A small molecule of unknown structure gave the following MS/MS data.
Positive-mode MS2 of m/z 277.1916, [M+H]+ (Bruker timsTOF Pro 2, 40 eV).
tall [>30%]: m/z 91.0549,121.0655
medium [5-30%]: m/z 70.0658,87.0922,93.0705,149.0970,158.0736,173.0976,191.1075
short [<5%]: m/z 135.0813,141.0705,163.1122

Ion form [M+H]+; neutral M computed as 277.1916 - 1.0073 = 276.1843.
Formula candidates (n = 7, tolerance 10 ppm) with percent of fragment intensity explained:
C16H24N2O2 +2.0 ppm, 99%
C11H25ClN6 +5.1 ppm, 79%
C9H21FN8O +7.6 ppm, 38%
On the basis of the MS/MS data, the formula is C16H24N2O2 (+2.0 ppm; 6 rings and double bonds).
Identify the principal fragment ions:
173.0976 C12H13O+, loss of C4H12N2O
158.0736 C11H10O+, loss of C5H15N2O
121.0655 C8H9O+, loss of C8H16N2O
91.0549 C7H7+, loss of C9H18N2O2; benzyl/tropylium
87.0922 C4H11N2+, loss of C12H14O2
Which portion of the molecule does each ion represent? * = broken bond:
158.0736 *C(=O)CC(C)Cc1ccccc1*
121.0655 *Cc1ccccc1OC
91.0549 *Cc1ccccc1*
87.0922 *N1CCC(N)C1
All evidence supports C16H24N2O2 with the connectivity COc1ccccc1CC(C)CC(=O)N1CCC(N)C1.
